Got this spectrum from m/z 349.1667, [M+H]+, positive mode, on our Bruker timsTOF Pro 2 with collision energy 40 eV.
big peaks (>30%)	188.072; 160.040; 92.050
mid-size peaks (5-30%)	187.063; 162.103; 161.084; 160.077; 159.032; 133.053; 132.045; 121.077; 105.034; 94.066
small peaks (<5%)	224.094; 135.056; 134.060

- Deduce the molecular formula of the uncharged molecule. C20H20N4O2
- Molecular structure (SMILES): CCOc1ccc2cc(C(=O)N(CCC#N)Cc3cccnc3)[nH]c2c1
- Name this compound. N-(2-cyanoethyl)-6-ethoxy-N-[(pyridin-3-yl)methyl]-1H-indole-2-carboxamide
